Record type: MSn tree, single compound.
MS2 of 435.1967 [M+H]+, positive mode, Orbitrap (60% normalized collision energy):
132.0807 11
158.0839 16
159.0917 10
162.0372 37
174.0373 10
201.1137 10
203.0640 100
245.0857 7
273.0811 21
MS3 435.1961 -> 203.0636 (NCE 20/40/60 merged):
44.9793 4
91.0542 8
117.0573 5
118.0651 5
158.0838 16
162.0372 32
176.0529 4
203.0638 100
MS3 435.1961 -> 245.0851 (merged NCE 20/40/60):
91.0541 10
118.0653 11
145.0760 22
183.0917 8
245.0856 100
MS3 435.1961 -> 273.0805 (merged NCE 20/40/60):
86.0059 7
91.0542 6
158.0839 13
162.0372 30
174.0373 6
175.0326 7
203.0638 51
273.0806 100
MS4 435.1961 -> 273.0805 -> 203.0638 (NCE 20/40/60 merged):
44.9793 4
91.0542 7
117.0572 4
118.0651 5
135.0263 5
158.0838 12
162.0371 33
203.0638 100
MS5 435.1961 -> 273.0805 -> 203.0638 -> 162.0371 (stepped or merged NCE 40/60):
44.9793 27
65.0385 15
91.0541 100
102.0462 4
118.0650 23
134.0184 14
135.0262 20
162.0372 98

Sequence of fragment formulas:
C23H27N6OS+ -(C12H16N4O)-> C11H11N2S+
C23H27N6OS+ -(C11H14N2O)-> C12H13N4S+
C23H27N6OS+ -(C10H14N2)-> C13H13N4OS+ -(C2H2N2O)-> C11H11N2S+ -(C2H3N)-> C9H8NS+
{"formula": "C23H26N6OS", "smiles": "Cc1ccc(N2CCn3c(SCC(=O)N4CCN(c5ccccc5)CC4)nnc32)cc1"}
